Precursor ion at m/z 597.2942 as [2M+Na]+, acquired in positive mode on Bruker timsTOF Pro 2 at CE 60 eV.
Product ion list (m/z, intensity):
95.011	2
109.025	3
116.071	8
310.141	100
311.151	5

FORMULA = C17H21NO3
PRECURSOR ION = C34H42N2NaO6+
GROUPS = amide, methoxy, benzene ring, furan
SMILES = COc1ccc(C(C)(C)C)cc1NC(=O)c1ccc(C)o1
NAME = N-(5-tert-butyl-2-methoxyphenyl)-5-methylfuran-2-carboxamide
